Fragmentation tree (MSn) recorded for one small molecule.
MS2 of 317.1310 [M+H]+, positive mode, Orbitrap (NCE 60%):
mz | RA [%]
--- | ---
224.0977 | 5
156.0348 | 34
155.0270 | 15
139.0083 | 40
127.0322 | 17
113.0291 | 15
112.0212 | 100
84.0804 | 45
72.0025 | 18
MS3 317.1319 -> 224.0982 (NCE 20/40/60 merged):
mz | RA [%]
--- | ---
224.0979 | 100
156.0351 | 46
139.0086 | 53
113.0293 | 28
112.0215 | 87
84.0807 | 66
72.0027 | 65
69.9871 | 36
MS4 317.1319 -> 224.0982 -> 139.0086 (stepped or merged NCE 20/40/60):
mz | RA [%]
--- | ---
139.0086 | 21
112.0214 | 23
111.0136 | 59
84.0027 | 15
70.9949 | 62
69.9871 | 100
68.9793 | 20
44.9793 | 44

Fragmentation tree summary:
C17H21N2O2S+ -(C6H5O)-> C11H16N2OS+ -(C5H11N)-> C6H5NOS+
What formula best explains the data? C17H20N2O2S
Give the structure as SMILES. Cc1nc(COc2ccccc2)sc1C(=O)NC1CCCC1
